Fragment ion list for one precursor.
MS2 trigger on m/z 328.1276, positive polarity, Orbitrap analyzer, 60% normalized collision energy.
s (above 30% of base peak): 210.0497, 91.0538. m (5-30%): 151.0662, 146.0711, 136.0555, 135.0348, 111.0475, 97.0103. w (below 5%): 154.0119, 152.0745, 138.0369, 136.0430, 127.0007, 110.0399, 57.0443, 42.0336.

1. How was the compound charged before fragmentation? [M+H]+
2. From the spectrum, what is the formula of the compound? C18H18FN3S
3. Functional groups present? thioether; benzene ring; aryl fluoride
4. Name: 4-(4-fluorophenyl)-5-methyl-4H-1,2,4-triazol-3-yl 3-phenylpropyl sulfide
5. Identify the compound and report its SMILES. Cc1nnc(SCCCc2ccccc2)n1-c1ccc(F)cc1
